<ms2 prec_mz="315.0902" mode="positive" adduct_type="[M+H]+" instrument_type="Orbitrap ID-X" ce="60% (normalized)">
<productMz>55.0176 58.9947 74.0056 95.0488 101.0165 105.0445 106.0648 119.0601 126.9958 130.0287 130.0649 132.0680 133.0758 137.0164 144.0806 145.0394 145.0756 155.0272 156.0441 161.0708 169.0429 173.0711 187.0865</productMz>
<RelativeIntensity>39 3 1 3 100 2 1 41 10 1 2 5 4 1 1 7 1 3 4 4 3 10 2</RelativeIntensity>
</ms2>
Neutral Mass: 314.0837
Formula: C15H14N4O2S
Fragments: 119.0601 C7H7N2+, 101.0165 C3H5N2S+, 55.0176 C3H3O+
Groups: amide, benzene ring, thiazole
Smiles: O=C(CCCc1nc(-c2ccccc2)no1)Nc1nccs1
